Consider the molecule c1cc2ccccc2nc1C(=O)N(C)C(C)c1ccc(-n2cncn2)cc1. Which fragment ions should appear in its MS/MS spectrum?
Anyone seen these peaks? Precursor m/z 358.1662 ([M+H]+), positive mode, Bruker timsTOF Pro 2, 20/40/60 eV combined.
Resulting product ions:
128.0500:0.61 <C9H6N+>; 131.0609:0.28; 145.0758:1.00 <C9H9N2+>; 172.0870:0.67 <C10H10N3+>; 174.1017:0.12 <C10H12N3+>; 187.0879:0.18 <C11H11N2O+>; 201.1136:0.15 <C11H13N4+>; 358.1663:0.86 <C21H20N5O+>
Ion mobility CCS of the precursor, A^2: 201.2
